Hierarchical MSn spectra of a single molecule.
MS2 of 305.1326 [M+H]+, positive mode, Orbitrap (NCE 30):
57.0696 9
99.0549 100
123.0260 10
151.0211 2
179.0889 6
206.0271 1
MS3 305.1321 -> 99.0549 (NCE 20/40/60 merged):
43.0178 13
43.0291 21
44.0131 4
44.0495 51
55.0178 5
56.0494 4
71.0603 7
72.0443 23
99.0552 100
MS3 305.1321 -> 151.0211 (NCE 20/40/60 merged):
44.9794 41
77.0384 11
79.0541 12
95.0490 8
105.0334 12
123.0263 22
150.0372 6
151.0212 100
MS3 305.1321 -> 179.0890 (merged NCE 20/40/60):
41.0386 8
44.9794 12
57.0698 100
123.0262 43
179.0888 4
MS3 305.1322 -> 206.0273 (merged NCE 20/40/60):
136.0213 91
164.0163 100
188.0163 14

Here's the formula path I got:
C16H21N2O2S+ -(C12H14OS)-> C4H7N2O+
C16H21N2O2S+ -(C8H14N2O)-> C8H7OS+
C16H21N2O2S+ -(C5H6N2O2)-> C11H15S+
Write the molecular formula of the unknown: C16H20N2O2S. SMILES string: Cc1cc(NC(=O)CSc2ccc(C(C)(C)C)cc2)no1.
